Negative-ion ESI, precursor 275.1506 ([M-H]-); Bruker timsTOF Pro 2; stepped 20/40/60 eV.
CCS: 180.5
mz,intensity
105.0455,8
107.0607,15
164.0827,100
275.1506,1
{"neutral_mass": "276.1586", "formula": "C14H20N4O2", "fragments": "164.0827 C8H10N3O-, 107.0607 C6H7N2-, 105.0455 C6H5N2-", "smiles": "CN(CCC(=O)NC1CC1)C(=O)c1n[nH]c2c1CCC2", "name": "3-(1-{1H,4H,5H,6H-cyclopenta[c]pyrazol-3-yl}-N-methylformamido)-N-cyclopropylpropanamide"}
